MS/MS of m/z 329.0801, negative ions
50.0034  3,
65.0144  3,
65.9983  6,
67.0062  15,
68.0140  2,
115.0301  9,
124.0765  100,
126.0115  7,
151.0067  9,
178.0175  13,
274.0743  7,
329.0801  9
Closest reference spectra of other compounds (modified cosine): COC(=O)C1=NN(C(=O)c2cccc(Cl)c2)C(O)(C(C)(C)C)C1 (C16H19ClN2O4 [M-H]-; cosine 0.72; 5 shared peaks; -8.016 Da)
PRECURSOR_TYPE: [M-H]-
Neutral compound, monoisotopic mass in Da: 330.0884
Suggest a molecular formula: C16H15ClN4O2
What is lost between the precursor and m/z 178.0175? C8H9NO2
Molecular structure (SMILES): CC(C)(C)c1cc(C(=O)C(C#N)=NNc2cccc(Cl)c2)no1
Chemical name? ESI-09
Instrument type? Orbitrap ID-X, MSn scans merged into one pseudo-MS2
Collision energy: stepped or merged NCE 20/30/40/60
